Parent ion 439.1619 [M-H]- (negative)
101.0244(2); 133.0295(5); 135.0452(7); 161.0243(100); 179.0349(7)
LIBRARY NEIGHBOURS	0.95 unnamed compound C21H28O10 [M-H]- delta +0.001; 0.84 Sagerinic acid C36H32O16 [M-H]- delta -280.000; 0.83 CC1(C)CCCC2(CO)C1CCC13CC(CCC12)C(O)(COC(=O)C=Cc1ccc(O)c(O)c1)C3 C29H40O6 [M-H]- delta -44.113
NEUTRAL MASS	440.1682
FORMULA	C21H28O10
NP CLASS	Shikimates and Phenylpropanoids; Phenylpropanoids (C6-C3); Cinnamic acids and derivatives
SMILES	O=C(C=Cc1ccc(O)c(O)c1)OC1C(OC2CCCCC2O)OC(CO)C(O)C1O
NAME	Grandidentoside
REPORTED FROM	Populus grandidentata
INSTRUMENT	Orbitrap ID-X
COLLISION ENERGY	NCE 45
